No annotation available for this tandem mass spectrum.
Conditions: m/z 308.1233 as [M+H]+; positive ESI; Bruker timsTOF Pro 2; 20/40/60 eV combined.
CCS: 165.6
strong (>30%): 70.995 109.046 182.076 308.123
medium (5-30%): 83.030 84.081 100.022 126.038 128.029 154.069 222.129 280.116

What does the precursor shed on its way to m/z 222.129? C2H2N2S
What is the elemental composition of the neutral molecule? C15H18FN3OS
What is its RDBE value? 8
Notes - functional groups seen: tertiary amine, benzene ring, piperidine, aryl fluoride
Give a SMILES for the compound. c1(CN2CCC(OCc3ccccc3F)CC2)csnn1
What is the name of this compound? 4-[(2-fluorophenyl)methoxy]-1-[(1,2,3-thiadiazol-4-yl)methyl]piperidine
